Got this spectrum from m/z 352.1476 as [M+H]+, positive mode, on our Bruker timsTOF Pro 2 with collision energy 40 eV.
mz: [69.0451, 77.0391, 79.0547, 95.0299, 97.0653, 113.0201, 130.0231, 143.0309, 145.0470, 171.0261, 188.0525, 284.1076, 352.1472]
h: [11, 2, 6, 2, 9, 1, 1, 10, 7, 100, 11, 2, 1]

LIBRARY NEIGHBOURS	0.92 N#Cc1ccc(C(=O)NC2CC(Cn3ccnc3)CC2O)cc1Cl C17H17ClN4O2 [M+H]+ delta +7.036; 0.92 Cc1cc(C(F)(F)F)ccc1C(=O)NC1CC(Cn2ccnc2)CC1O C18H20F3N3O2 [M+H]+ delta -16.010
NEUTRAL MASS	351.1394
FORMULA	C17H19F2N3O3
PRECURSOR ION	C17H20F2N3O3+
DIAGNOSTIC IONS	77.0391 = phenyl
SMILES	C1(NC(=O)c2cc(F)c(F)c(OC)c2)CC(Cn2ccnc2)CC1O
